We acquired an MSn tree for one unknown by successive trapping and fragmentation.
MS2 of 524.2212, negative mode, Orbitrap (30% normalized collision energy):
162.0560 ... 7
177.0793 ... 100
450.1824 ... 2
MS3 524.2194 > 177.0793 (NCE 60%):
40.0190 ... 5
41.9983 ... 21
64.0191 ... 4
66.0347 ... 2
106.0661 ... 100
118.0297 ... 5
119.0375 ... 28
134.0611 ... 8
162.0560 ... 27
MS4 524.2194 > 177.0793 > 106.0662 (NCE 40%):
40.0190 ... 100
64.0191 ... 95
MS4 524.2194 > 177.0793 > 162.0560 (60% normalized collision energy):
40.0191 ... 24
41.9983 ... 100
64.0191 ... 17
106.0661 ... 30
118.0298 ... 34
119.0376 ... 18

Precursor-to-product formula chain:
C31H30N3O5- -(C21H19N2O3)-> C10H11NO2- -(C3H3O2)-> C7H8N-
C31H30N3O5- -(C21H19N2O3)-> C10H11NO2- -(CH3)-> C9H8NO2-
1. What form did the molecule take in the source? [M-H]-
2. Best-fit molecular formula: C31H31N3O5
3. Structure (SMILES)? COc1ccc(C2Nc3ccccc3C(=O)N2Cc2ccco2)cc1COc1c(C)cc(NC(C)=O)cc1C
